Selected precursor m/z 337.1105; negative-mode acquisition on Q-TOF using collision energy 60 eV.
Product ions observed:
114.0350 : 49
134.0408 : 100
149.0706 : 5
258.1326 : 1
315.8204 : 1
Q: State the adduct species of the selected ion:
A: [M-H]-
Q: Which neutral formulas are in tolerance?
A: C18H15FN4O2 (-0.4 ppm), C10H14N10O4 (-6.4 ppm), C10H19F5N4OS (-6.5 ppm), C8H18F4N6O2S (+8.8 ppm); 69 CHNOPSFCl formulas within 10 ppm
Q: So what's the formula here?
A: C18H15FN4O2
Q: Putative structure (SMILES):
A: Cc1ccc(C(N)=O)cc1NC(=O)c1cc(F)ccc1-n1cccn1
